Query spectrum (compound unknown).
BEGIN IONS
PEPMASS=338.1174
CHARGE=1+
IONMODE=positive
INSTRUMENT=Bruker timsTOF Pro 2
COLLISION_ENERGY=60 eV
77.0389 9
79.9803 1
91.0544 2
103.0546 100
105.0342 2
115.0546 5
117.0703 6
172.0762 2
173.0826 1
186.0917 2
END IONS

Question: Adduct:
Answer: [M+H]+
Question: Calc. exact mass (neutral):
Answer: 337.1096
Question: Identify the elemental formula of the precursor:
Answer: C15H20N3O4S+
Question: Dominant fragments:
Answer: 77.0389 C6H5+
Question: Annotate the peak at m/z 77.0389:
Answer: C6H5+
Question: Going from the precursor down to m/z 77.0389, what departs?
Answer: C9H15N3O4S
Question: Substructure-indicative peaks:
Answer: 77.0389 = phenyl
Question: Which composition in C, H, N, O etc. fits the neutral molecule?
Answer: C15H19N3O4S
Question: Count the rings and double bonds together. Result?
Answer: 8
Question: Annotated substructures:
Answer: amide, sulfonamide, benzene ring
Question: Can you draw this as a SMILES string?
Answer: Cc1nc(CCC(=O)NCCS(N)(=O)=O)oc1-c1ccccc1
